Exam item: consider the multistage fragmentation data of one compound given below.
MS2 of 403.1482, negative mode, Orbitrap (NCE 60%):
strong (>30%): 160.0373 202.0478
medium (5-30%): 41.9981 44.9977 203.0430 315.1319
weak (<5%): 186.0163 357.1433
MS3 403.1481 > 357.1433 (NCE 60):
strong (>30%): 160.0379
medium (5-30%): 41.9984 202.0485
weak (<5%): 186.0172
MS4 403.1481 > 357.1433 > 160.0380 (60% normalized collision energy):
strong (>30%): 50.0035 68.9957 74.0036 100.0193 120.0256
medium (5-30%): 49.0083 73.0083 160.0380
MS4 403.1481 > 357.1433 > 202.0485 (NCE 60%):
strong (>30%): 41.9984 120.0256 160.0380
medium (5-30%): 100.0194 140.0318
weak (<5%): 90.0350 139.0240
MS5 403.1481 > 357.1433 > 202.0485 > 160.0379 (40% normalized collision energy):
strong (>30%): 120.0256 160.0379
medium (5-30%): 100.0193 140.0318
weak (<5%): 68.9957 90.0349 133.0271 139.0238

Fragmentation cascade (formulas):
C18H22F3N2O5- -(CH2O2)-> C17H20F3N2O3- -(C10H15NO3)-> C7H5F3N-
C18H22F3N2O5- -(CH2O2)-> C17H20F3N2O3- -(C8H13NO2)-> C9H7F3NO- -(C2H2O)-> C7H5F3N-
{"adduct": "[M+HCOO]-", "formula": "C17H21F3N2O3", "smiles": "CC(=O)Nc1cc(C(=O)NC2CCC(CO)CC2)cc(C(F)(F)F)c1"}
